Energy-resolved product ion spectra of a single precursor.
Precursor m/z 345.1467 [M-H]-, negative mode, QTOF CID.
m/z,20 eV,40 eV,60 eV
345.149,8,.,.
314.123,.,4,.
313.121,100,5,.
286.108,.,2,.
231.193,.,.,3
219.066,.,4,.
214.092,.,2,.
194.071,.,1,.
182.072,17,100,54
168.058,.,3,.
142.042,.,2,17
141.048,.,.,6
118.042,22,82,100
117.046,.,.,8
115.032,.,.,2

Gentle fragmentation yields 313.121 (C18H13N6-) as the main ion, while stronger fragmentation makes 118.042 (C6H4N3-) the main ion.
FORMULA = C19H18N6O
SMILES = c1cncc(-c2c[nH]c(C3CC(OC)CN3c3ncccc3C#N)n2)c1
